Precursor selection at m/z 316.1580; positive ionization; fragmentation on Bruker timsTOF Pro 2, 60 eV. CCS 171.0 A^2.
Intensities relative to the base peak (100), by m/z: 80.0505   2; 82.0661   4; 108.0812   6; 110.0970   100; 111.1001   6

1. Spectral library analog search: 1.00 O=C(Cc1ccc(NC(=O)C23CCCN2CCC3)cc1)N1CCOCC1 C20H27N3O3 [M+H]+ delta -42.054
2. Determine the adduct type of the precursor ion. [M+H]+
3. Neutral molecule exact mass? 315.1495
4. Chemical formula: C16H18FN5O
5. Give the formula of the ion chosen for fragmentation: C16H19FN5O+
6. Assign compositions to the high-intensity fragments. 110.0970 C7H12N+, 108.0812 C7H10N+, 82.0661 C5H8N+
7. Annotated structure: O=C(Nc1ccn(-c2ncccc2F)n1)C12CCCN1CCC2
